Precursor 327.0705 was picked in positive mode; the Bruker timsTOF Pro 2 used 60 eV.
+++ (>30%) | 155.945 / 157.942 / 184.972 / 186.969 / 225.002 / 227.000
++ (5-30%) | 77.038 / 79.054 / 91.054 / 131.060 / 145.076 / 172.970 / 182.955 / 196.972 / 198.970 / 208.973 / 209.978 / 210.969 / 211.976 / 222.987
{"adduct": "[M+H]+", "neutral_mass": "326.0630", "precursor_ion": "C14H20BrN2O2+", "formula": "C14H19BrN2O2", "rdbe": "6", "smiles": "OC1CCOCC1C1CCCN1c1ccc(Br)cn1"}
